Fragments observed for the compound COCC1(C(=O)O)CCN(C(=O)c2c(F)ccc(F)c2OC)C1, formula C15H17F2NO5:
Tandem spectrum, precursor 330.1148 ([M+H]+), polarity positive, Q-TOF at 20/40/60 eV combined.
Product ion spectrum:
95.0296 (2) 100.0126 (2)
110.0608 (3) 128.0076 (11)
156.0025 (39) 171.0261 (100)
284.1109 (2) 330.1159 (19)
Collision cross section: 167.1
